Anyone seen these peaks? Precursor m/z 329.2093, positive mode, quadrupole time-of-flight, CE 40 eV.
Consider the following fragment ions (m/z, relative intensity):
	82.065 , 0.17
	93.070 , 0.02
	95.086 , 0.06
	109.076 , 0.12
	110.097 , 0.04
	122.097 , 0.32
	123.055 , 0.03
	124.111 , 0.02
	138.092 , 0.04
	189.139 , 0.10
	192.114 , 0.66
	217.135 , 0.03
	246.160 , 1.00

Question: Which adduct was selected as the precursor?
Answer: [M+H]+
Question: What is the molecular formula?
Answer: C17H24N6O
Question: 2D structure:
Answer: Cn1ncnc1CN1CC2CCCC2(c2nc(CC3CC3)no2)C1
